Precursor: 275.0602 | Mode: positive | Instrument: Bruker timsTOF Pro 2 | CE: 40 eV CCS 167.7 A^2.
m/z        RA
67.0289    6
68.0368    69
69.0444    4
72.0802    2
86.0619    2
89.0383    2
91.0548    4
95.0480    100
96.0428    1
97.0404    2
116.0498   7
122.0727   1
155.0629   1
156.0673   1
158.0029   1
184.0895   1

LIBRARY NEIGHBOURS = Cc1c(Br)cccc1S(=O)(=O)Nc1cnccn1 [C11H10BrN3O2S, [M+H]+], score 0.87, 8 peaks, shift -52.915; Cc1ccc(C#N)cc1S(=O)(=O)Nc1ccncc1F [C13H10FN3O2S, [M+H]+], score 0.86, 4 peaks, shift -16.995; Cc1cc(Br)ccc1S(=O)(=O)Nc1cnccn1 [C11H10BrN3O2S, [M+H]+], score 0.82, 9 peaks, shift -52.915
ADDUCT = [M+H]+
FORMULA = C12H10N4O2S
FRAGMENTS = 116.0498 C8H6N+, 91.0548 C7H7+
GROUPS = nitrile; sulfonamide; benzene ring
NAME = 4-cyano-2-methyl-N-(pyrazin-2-yl)benzene-1-sulfonamide
SMILES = Cc1cc(C#N)ccc1S(=O)(=O)Nc1cnccn1
